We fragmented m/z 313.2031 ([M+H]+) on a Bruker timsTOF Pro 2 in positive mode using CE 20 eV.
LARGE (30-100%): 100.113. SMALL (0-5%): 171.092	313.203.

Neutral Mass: 312.1950
Formula: C18H24N4O
Groups: urea, benzene ring, pyrazole
Smiles: CCCN(C(=O)NCc1cccc(-c2cnn(C)c2)c1)C1CC1
